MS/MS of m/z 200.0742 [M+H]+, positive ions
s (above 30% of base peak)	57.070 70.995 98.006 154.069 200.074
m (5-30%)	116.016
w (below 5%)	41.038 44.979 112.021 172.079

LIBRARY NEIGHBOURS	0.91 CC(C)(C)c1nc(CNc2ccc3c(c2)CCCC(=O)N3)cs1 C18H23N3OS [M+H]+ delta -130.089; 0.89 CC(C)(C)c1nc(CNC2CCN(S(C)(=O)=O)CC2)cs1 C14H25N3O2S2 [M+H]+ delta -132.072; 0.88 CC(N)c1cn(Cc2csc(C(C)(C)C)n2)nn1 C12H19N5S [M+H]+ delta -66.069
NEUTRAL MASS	199.0667
FORMULA	C9H13NO2S
FRAGMENTS	154.069 C8H12NS+, 98.006 C4H4NS+, 57.070 C4H9+
GROUPS	carboxylic acid; thiazole
SMILES	CC(C)(C)c1nc(CC(=O)O)cs1
INSTRUMENT	Orbitrap ID-X
COLLISION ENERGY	stepped or merged NCE 20/30/45/60
